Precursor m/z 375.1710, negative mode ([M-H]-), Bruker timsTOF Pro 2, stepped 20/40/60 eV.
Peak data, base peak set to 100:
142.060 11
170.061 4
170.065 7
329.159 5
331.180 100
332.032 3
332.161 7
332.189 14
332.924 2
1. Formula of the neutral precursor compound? C23H24N2O3
2. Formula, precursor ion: C23H23N2O3-
3. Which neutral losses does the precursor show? CO2 (carbon dioxide) to 331.180
4. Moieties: carboxylic acid, amide, benzene ring, indole, piperidine
5. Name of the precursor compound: 1-[2-(6-methyl-1H-indol-3-yl)acetyl]-4-phenylpiperidine-4-carboxylic acid
6. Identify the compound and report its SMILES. Cc1ccc2c(CC(=O)N3CCC(C(=O)O)(c4ccccc4)CC3)c[nH]c2c1
